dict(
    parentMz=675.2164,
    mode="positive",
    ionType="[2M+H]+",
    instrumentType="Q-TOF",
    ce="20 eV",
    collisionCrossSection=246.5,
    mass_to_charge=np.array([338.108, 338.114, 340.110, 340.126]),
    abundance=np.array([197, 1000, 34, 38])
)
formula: C16H17F2N3OS
